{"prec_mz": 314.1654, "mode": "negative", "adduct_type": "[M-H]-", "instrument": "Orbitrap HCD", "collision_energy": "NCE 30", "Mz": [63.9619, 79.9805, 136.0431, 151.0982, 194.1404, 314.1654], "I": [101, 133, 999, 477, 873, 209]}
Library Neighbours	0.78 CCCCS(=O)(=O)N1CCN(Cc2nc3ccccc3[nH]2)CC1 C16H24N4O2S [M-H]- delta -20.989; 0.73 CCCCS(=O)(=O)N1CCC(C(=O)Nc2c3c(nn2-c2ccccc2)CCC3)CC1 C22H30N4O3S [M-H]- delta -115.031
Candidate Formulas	C13H25N5O2S (-0.7 ppm), C8H26ClN9S (+2.0 ppm), C13H22F5N3 (-2.3 ppm), C15H26ClN3O2 (+4.2 ppm), C10H26FN5O3S (-4.3 ppm); 11 CHNOPSFCl formulas within 5 ppm
Formula	C13H25N5O2S
Fragments	194.1404 C9H16N5-; 151.0982 C7H11N4-; 136.0431 C4H10NO2S-; 79.9805 H2NO2S-; 63.9619 O2S-
Groups	sulfonamide, pyrimidine
Smiles	CCCCS(=O)(=O)NCCNc1cc(NCC)nc(C)n1
